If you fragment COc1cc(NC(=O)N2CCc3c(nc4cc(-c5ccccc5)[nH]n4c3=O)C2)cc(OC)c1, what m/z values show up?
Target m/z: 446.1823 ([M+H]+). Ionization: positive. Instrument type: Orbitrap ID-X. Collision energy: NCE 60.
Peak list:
ABUNDANT: 97.076, 222.103, 238.098, 265.108, 275.066 | LESS ABUNDANT: 56.049, 70.065, 80.049, 95.060, 98.084, 195.091, 250.098
